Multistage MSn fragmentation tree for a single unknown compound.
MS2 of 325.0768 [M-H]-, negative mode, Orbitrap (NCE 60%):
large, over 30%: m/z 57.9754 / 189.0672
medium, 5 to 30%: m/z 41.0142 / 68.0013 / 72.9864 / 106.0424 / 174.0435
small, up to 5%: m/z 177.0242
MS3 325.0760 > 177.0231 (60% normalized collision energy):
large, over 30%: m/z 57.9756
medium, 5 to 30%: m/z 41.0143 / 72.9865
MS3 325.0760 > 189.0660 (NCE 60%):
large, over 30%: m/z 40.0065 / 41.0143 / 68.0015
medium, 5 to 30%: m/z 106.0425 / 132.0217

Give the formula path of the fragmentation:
C16H13N4O2S- -(C9H8O2)-> C7H5N4S-
FORMULA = C16H14N4O2S
NAME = EiM08-38386
SMILES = COc1ccc(CC(=O)Nc2nnc(-c3cccnc3)s2)cc1
